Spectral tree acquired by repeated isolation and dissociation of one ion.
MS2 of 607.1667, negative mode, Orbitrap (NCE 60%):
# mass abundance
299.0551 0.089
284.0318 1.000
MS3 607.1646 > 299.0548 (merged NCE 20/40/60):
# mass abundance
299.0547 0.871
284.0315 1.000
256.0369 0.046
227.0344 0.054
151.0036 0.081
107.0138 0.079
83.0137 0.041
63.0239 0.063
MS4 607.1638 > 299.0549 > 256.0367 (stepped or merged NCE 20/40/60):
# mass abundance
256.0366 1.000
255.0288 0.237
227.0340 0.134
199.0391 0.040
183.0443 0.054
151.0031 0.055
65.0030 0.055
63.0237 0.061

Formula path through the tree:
C28H31O15- -(C12H20O9)-> C16H11O6- -(C2H3O)-> C14H8O5-
Q: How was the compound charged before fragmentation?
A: [M-H]-
Q: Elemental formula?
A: C28H32O15
Q: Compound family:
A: Flavonoids / Flavonoid glycosides
Q: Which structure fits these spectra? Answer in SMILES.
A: COc1ccc(-c2cc(=O)c3c(O)cc(OC4OC(COC5OC(C)C(O)C(O)C5O)C(O)C(O)C4O)cc3o2)cc1O
Q: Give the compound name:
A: diosmin
Q: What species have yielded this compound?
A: Citrus reticulata, Citrus deliciosa and others
